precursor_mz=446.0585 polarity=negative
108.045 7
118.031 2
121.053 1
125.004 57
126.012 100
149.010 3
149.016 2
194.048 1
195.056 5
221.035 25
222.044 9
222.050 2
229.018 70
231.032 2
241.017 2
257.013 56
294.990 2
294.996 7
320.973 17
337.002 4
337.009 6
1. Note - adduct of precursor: [M-H]-
2. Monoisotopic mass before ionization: 447.0656
3. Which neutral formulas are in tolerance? C20H18ClN3O5S (+0.5 ppm), C12H19ClF5N3O5S (+0.8 ppm), C18H9N9O6 (-4.0 ppm), C19H18F4NO3PS (-5.2 ppm), C14H16F2N7O4PS (-7.2 ppm); 336 CHNOPSFCl formulas within 10 ppm
4. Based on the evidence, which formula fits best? C20H18ClN3O5S
5. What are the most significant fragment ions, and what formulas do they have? 320.973 C13H6ClN2O4S-, 221.035 C13H5N2O2-, 126.012 C6H5ClN-
6. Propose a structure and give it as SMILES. COc1ccc(NC(=O)c2cc(C3CC3)on2)cc1S(=O)(=O)Nc1ccccc1Cl
7. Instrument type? Bruker timsTOF Pro 2
8. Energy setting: 60 eV
9. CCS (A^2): 208.0
